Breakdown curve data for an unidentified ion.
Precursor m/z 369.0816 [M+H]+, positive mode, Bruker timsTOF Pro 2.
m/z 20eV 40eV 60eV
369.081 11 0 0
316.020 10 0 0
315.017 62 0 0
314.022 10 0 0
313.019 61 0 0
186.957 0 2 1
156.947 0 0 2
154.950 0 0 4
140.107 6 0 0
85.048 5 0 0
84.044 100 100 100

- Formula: C16H21BrN2O3
- Give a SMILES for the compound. CC(C)(C)N1CC(NC(=O)COc2ccc(Br)cc2)CC1=O
